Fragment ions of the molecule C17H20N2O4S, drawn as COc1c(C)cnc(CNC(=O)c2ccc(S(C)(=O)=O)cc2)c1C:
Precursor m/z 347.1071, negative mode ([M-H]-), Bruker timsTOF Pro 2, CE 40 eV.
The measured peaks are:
30-100%: 122.061 139.994 149.072 155.017. 5-30%: 78.986 147.057 176.059 253.099.
